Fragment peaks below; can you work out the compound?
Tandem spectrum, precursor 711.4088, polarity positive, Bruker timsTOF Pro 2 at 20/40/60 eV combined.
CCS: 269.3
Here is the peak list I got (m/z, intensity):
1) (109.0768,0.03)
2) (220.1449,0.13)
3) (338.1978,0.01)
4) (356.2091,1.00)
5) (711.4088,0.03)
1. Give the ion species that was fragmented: [2M+H]+
2. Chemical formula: C19H25N5O2
3. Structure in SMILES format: Cc1n[nH]c(C)c1CC(=O)N1CC2CCCC2(c2nnc(C3CC3)o2)C1
